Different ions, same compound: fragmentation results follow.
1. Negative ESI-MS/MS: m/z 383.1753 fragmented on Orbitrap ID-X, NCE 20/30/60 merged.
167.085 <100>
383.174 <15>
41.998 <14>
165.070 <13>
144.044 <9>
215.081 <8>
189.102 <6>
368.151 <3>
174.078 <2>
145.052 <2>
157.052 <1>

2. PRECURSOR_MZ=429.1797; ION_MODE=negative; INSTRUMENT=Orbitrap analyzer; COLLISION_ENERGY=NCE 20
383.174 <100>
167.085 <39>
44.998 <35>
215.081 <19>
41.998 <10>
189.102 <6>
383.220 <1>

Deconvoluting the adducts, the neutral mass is 384.1826 from 383.1753 as [M-H]-, 384.1815 from 429.1797 as [M+HCOO]-.
Q: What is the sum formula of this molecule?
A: C25H24N2O2
Q: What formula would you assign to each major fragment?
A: from the [M+HCOO]- precursor, 383.174 C25H23N2O2-, 215.081 C12H11N2O2-, 189.102 C11H13N2O-, 167.085 C13H11-, 41.998 CNO-
Q: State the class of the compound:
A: Benzenoids > Benzene and substituted derivatives > Diphenylmethanes
Q: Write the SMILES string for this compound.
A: COc1ccc2[nH]cc(CCNC(=O)C(c3ccccc3)c3ccccc3)c2c1
